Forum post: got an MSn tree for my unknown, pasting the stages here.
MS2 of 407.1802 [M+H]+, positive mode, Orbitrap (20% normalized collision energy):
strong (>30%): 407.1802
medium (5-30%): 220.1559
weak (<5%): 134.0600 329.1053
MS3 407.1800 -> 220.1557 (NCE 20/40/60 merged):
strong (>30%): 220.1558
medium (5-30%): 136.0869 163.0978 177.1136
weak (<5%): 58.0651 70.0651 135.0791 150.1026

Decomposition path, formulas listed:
C19H22F3N6O+ -(C8H4F3NO)-> C11H18N5+
Question: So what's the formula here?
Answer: C19H21F3N6O
Question: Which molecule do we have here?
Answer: 4-{3-METHYL-2H,3H-IMIDAZO[1,2-C]PYRIMIDIN-7-YL}-N-[4-(TRIFLUOROMETHYL)PHENYL]PIPERAZINE-1-CARBOXAMIDE
Question: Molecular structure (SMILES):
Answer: CC1CN=C2C=C(N3CCN(C(=O)Nc4ccc(C(F)(F)F)cc4)CC3)N=CN21
